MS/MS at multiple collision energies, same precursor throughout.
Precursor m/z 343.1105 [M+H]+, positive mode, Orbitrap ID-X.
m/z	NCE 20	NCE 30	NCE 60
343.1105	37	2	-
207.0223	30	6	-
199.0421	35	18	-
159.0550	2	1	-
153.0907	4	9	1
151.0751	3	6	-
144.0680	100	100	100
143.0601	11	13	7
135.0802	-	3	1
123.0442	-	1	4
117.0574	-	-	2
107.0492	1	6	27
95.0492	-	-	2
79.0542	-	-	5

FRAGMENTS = 207.0223 C9H7N2O2S+; 199.0421 C9H11O3S+; 144.0680 C9H8N2+; 143.0601 C9H7N2+; 107.0492 C7H7O+
FORMULA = C18H18N2O3S
SMILES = CCOc1cc(C)ccc1S(=O)(=O)Nc1cccc2cccnc12
